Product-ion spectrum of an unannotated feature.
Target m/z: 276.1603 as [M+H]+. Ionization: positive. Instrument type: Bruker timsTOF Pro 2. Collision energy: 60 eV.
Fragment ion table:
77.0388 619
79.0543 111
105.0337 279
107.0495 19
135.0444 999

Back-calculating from [M+H]+, 276.1603 - 1.0073 yields a neutral mass of 275.1530 Da.
Within 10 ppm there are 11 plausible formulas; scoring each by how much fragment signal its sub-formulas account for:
C9H21N7OS +0.7 ppm, 86%
C16H21NO3 +3.2 ppm, 100%
C11H22ClN5O +6.3 ppm, 55%
Top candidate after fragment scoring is C16H21NO3 at +3.2 ppm with RDBE 7.
With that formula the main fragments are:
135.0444 C8H7O2+, loss of C8H15NO; methylenedioxybenzyl or methoxybenzoyl
105.0337 C7H5O+, loss of C9H17NO2
79.0543 C6H7+, loss of C10H15NO3
77.0388 C6H5+, loss of C10H17NO3; phenyl
Taken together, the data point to N-[(1,3-dioxaindan-5-yl)methyl]-7,7-dimethyl-2-oxabicyclo[3.2.0]heptan-6-amine (C16H21NO3; CC1(C)C(NCc2ccc3c(c2)OCO3)C2CCOC21).
